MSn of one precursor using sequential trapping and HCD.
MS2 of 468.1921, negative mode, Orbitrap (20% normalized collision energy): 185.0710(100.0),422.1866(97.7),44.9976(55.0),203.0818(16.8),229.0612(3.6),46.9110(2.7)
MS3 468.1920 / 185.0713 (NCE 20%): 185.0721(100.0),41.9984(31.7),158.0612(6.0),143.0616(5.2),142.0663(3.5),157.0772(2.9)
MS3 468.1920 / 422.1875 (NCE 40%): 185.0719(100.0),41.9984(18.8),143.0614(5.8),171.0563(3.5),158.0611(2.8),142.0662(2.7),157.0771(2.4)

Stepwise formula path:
C28H26N3O4-, minus C17H17NO3 gives C11H9N2O-
C28H26N3O4-, minus CH2O2 gives C27H24N3O2-
- By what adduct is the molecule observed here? [M+HCOO]-
- What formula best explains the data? C27H25N3O2
- Annotation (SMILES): c1(-c2cc(=O)n(CC(=O)NCCC(c3ccccc3)c3ccccc3)cn2)ccccc1
